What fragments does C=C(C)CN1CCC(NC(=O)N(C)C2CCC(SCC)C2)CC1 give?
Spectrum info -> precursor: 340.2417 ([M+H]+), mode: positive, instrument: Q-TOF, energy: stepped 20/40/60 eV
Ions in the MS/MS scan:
strong (>30%): 181.134 [C10H17N2O+] 340.242 [C18H34N3OS+]
medium (5-30%): 67.054 [C5H7+] 125.071 [C6H9N2O+] 129.074 [C7H13S+] 138.128 [C9H16N+] 160.116 [C8H18NS+]
weak (<5%): 82.065 [C5H8N+] 84.081 [C5H10N+] 127.058 [C7H11S+] 136.113 [C9H14N+]
